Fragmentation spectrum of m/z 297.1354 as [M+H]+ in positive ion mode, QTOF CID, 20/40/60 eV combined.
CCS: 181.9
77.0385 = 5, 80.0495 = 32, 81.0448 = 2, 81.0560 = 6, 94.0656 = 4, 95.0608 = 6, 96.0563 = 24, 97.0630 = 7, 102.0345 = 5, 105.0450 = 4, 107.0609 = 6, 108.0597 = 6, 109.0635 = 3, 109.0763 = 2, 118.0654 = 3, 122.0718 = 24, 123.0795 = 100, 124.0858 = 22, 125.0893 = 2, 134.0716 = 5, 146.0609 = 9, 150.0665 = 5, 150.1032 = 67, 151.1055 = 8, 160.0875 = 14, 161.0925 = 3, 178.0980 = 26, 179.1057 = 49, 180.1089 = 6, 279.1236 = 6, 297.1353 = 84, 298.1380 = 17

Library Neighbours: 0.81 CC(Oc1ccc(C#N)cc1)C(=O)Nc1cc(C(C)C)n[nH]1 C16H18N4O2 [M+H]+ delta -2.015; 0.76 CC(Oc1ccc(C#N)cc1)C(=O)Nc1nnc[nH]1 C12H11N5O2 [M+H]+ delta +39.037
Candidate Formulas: C11H19F3N4S (-0.4 ppm), C13H17FN4O3 (-1.2 ppm), C8H18ClFN8O (+1.7 ppm), C16H16N4O2 (+2.7 ppm), C8H20N6O4S (+4.9 ppm); 29 CHNOPSFCl formulas within 10 ppm
Formula: C16H16N4O2
Smiles: CC(Oc1ccc(C#N)cc1)C(=O)Nc1cc(C2CC2)n[nH]1
